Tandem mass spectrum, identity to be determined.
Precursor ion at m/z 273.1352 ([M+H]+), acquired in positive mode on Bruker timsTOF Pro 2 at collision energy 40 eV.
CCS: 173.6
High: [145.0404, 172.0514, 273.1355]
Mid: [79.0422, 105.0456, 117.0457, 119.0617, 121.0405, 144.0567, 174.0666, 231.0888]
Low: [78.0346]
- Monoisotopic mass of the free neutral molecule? 272.1273
- Which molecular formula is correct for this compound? C14H16N4O2
- Ring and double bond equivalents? 9
- Tentative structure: C(=O)(c1cnn(-c2cccnc2)c1)N1CCOCC1C
